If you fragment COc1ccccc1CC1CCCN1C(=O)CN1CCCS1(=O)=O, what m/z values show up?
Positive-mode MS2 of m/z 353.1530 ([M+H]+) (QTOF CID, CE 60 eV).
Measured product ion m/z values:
big peaks (> 30 %): 134.0275	91.0542 | mid-size peaks (5–30 %): 121.0653	93.0699	70.0649 | small peaks (≤ 5 %): 145.0651	136.0231	77.0389	65.0383
CCS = 175.4
